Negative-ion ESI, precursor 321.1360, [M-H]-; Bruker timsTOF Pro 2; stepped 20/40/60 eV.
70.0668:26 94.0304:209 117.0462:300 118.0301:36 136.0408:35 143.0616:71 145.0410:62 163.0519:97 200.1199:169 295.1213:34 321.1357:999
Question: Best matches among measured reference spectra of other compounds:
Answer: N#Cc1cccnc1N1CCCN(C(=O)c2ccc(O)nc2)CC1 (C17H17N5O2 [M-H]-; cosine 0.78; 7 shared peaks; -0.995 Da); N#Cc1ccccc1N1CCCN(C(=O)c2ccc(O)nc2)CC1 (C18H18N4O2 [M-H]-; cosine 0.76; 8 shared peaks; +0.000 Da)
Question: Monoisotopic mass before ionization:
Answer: 322.1430
Question: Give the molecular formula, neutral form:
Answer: C18H18N4O2
Question: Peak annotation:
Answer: 200.1199 C12H14N3-, 163.0519 C8H7N2O2-, 143.0616 C9H7N2-, 117.0462 C7H5N2-, 94.0304 C5H4NO-
Question: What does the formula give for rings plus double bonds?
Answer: 12
Question: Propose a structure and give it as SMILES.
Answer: N#Cc1ccccc1N1CCCN(C(=O)c2cccnc2O)CC1
